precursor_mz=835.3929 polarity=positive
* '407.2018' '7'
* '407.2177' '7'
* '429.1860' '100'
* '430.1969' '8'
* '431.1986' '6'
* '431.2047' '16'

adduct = [2M+Na]+
formula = C23H26N4O3
instrument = Bruker timsTOF Pro 2
collision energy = 60 eV
ccs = 268.6
